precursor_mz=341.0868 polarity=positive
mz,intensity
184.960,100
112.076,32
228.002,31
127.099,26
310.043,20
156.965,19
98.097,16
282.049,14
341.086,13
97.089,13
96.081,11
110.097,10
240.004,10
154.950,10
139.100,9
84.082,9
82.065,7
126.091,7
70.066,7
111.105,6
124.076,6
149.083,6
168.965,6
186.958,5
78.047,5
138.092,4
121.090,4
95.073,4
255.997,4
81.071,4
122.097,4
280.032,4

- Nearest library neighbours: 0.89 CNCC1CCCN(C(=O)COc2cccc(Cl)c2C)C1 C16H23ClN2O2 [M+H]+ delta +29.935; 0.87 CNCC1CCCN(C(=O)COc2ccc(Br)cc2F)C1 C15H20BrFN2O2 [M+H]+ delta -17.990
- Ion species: [M+H]+
- What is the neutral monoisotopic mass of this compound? 340.0786
- Formula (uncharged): C15H21BrN2O2
- Connectivity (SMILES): CNCC1CCCN(C(=O)COc2ccc(Br)cc2)C1
- Instrument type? Bruker timsTOF Pro 2
- Energy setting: 40 eV
- CCS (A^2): 168.1
